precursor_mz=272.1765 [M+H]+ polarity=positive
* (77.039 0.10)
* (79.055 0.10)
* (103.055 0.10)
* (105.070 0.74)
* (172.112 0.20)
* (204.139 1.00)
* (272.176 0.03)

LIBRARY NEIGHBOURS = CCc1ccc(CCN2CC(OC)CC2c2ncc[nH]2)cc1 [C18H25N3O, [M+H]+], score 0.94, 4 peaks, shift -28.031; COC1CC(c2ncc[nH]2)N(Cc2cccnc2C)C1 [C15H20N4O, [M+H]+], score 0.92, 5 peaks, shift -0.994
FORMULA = C16H21N3O
SMILES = COC1CC(c2ncc[nH]2)N(CCc2ccccc2)C1
INSTRUMENT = Bruker timsTOF Pro 2
COLLISION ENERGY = 20/40/60 eV combined
